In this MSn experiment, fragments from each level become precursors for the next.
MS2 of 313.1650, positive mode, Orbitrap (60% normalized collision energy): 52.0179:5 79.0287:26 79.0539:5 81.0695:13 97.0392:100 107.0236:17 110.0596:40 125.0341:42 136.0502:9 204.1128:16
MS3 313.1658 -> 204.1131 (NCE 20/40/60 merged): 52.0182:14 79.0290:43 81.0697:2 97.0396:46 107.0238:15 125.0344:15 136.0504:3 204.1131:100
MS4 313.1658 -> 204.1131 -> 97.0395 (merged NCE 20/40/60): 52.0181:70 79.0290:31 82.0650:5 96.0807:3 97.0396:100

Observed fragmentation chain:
C17H21N4O2+ -(C6H7NO)-> C11H14N3O+
Q: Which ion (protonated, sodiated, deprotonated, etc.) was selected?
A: [M+H]+
Q: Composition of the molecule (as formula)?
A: C17H20N4O2
Q: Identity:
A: 2-(4-{[(3-methylpyridin-4-yl)oxy]methyl}piperidine-1-carbonyl)pyrazine
Q: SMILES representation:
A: Cc1cnccc1OCC1CCN(C(=O)c2cnccn2)CC1
